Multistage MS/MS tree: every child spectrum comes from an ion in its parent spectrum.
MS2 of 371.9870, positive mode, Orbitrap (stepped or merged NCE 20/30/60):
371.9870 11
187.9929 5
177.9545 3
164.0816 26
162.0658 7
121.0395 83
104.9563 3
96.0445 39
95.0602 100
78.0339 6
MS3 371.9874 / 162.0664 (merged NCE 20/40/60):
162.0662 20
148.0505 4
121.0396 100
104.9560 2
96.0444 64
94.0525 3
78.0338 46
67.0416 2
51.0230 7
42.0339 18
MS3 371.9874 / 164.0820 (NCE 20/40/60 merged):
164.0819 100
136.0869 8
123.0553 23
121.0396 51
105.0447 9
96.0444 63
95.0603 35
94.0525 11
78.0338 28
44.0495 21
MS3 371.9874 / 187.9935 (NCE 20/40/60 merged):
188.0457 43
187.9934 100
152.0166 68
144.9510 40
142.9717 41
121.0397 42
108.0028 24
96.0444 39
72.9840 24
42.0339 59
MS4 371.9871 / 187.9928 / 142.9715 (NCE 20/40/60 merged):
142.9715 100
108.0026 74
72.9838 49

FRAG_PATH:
C13H11ClN3O4S2+, minus C5H3ClO3S2 gives C8H8N3O+
C13H11ClN3O4S2+, minus C5HClO3S2 gives C8H10N3O+
C13H11ClN3O4S2+, minus C6H4N2O3S gives C7H7ClNOS+, minus CH3NO gives C6H4ClS+
Question: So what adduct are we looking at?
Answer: [M+H]+
Question: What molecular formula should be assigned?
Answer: C13H10ClN3O4S2
Question: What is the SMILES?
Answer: CN1C(C(=O)Nc2ccccn2)=C(O)c2sc(Cl)cc2S1(=O)=O
Question: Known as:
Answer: Lornoxicam
